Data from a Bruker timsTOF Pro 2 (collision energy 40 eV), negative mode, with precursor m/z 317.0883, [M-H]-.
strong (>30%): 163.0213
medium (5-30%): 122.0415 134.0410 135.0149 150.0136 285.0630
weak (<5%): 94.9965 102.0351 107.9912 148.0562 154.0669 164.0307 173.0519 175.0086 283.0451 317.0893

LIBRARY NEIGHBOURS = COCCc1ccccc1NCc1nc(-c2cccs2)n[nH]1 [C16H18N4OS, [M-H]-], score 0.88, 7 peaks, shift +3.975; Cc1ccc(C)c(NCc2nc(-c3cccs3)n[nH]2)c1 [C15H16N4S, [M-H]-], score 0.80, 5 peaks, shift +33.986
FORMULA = C15H15FN4OS
FRAGMENTS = 285.0630 C14H10FN4S-, 150.0136 C6H4N3S-, 148.0562 C9H7FN-, 134.0410 C8H5FN-, 122.0415 C7H5FN-
SMILES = COCc1cc(F)ccc1NCc1nc(-c2cccs2)n[nH]1
NAME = 4-fluoro-2-(methoxymethyl)-N-{[3-(thiophen-2-yl)-1H-1,2,4-triazol-5-yl]methyl}aniline
